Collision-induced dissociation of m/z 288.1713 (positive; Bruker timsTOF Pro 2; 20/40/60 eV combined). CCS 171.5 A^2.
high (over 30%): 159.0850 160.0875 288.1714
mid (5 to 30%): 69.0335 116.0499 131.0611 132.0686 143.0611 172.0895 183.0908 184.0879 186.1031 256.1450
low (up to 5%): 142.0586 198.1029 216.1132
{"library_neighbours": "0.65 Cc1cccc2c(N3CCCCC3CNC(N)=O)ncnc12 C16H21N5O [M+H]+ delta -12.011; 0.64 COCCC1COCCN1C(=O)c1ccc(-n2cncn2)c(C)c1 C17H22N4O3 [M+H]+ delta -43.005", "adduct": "[M+H]+", "formula": "C16H21N3O2", "fragments": "256.1450 C15H18N3O+, 186.1031 C11H12N3+, 160.0875 C9H10N3+", "groups": "methoxy; benzene ring; pyrimidine", "name": "N-(3-ethoxy-2-methoxycyclobutyl)-8-methylquinazolin-4-amine", "smiles": "CCOC1CC(Nc2ncnc3c(C)cccc23)C1OC"}
